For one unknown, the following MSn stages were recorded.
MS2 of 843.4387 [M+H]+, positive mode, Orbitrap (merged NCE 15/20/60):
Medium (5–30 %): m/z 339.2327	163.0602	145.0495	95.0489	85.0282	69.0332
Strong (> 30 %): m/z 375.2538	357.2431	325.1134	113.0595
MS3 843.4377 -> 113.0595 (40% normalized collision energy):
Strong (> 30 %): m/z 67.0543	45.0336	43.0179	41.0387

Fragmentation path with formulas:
C42H67O17+ -(C36H58O15)-> C6H9O2+
State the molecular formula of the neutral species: C42H66O17
Biosynthetic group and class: Terpenoids > Steroids
Proposed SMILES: COC1CC(OC2CCC3(C)C(CCC4C3CCC3(C)C(C5=CC(=O)OC5)CCC43O)C2)OC(C)C1OC1OC(COC2OC(CO)C(O)C(O)C2O)C(O)C(O)C1O
Identify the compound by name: Echujin
Which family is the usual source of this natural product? Apocynaceae
